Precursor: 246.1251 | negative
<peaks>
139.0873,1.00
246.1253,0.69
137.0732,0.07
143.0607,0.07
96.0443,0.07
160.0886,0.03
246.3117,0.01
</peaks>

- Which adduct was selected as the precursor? [M-H]-
- Formula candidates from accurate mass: C13H17N3O2 (+1.2 ppm), C11H22NO3P (-5.5 ppm), C8H17F4N3O (+6.5 ppm); 6 CHNOPSFCl formulas within 10 ppm
- Assigned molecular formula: C13H17N3O2
- Parent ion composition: C13H16N3O2-
- Structure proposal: O=C(NCc1ccc[nH]c1=O)C12CCC1CNC2
- Name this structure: rac-(1R,5R)-N-[(2-oxo-1,2-dihydropyridin-3-yl)methyl]-3-azabicyclo[3.2.0]heptane-1-carboxamide
- Instrument: Bruker timsTOF Pro 2
- Energy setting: stepped 20/40/60 eV
- CCS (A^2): 169.4
